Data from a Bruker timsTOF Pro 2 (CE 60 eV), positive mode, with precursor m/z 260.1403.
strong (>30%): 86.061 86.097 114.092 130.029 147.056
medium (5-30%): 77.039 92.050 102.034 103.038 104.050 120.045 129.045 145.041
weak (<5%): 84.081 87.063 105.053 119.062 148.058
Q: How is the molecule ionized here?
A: [M+H]+
Q: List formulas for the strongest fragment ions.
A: 147.056 C8H7N2O+; 145.041 C8H5N2O+; 130.029 C8H4NO+; 129.045 C8H5N2+; 114.092 C6H12NO+; 86.097 C5H12N+; 86.061 C4H8NO+; 77.039 C6H5+
Q: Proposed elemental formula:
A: C14H17N3O2
Q: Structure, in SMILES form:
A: c1nc2ccccc2c(=O)n1CCC(=O)N(C)CC
